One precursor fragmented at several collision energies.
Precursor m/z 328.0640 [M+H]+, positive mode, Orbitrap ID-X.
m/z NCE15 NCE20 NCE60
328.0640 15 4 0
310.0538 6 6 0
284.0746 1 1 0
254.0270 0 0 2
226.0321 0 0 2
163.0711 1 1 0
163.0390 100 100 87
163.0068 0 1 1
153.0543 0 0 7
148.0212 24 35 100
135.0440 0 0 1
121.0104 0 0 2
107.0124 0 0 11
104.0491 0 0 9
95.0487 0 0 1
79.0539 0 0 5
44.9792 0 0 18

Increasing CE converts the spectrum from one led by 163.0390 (C9H7O3+) to one led by 148.0212 (C8H6NS+).
1. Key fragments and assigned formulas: 163.0390 C9H7O3+; 148.0212 C8H6NS+; 107.0124 C6H3O2+
2. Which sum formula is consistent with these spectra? C17H13NO4S
3. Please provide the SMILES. O=C(OCc1nc2ccccc2s1)c1ccc2c(c1)OCCO2
